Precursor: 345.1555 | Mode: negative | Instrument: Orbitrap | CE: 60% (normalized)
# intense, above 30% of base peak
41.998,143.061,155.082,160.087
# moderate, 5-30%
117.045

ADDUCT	[M+HCOO]-
NEUTRAL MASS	300.1586
PRECURSOR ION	C17H21N4O4-
FORMULA	C16H20N4O2
SMILES	CC(NC(=O)C1CCN(C)C(=O)C1)c1nc2ccccc2[nH]1
